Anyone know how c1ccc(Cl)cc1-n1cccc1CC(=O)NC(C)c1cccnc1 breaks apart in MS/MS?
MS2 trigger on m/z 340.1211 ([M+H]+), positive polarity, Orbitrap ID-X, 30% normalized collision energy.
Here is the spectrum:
Abundant (>30%): m/z 106.0649 [C7H8N+] 190.0418 [C11H9ClN+] 340.1209 [C19H19ClN3O+]
Less abundant (5-30%): m/z 123.0915 [C7H11N2+] 149.0708 [C8H9N2O+] 218.0368 [C12H9ClNO+] 235.0635 [C12H12ClN2O+]
Low abundance (<5%): m/z 192.0576 [C11H11ClN+] 295.1004
